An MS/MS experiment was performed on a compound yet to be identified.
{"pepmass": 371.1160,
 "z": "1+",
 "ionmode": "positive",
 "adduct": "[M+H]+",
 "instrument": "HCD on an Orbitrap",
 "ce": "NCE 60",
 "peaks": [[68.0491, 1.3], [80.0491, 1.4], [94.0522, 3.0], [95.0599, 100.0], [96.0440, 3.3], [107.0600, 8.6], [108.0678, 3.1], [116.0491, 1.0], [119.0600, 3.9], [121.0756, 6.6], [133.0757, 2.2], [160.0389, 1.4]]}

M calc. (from [M+H]+): 371.1160 - 1.0073 = 370.1087 Da
62 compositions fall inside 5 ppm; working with C18H18N4O3S (-3.3 ppm; RDBE 12).
Interpreting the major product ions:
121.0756 C7H9N2+, loss of C11H10N2O3S
119.0600 C7H7N2+, loss of C11H12N2O3S
108.0678 C6H8N2+, loss of C12H11N2O3S
107.0600 C6H7N2+, loss of C12H12N2O3S
95.0599 C5H7N2+, loss of C13H12N2O3S
Fragmentation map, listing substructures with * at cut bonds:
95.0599 *N(*)c1ccccn1
Name: 6-{[4-(PYRIDIN-2-YL)PIPERAZIN-1-YL]SULFONYL}-1,2-DIHYDROQUINOLIN-2-ONE; Formula: C18H18N4O3S; SMILES: O=c1ccc2cc(S(=O)(=O)N3CCN(c4ccccn4)CC3)ccc2[nH]1
